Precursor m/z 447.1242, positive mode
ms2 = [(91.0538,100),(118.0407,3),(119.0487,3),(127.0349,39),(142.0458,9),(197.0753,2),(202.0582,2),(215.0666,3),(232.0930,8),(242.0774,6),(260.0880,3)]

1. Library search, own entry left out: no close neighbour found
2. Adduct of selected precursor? [M+H]+
3. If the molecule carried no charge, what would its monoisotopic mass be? 446.1166
4. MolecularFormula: C22H15F5N4O
5. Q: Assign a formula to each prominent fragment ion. 242.0774 C15H10F2N+, 232.0930 C14H12F2N+, 142.0458 C7H6F2N+, 127.0349 C7H5F2+, 119.0487 C8H7O+, 91.0538 C7H7+
6. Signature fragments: 91.0538 = benzyl/tropylium
7. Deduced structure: O=C(NCc1ccc(F)cc1F)c1ccc(Cn2c(C(F)(F)F)nc3cccnc32)cc1
8. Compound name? N-[(2,4-DIFLUOROPHENYL)METHYL]-4-{[2-(TRIFLUOROMETHYL)-3H-IMIDAZO[4,5-B]PYRIDIN-3-YL]METHYL}BENZAMIDE
9. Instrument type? Orbitrap ID-X
10. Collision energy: NCE 60
